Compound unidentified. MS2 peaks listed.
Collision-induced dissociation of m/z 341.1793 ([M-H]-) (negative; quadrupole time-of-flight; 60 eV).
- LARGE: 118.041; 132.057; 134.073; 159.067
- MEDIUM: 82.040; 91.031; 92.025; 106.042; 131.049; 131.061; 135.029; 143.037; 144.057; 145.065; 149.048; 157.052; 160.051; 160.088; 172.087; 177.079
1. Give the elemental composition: C16H24F2N4O2
2. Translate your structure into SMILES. CCC(C)(CO)NC(=O)c1cnn2c1NC(C1CC1)CC2C(F)F
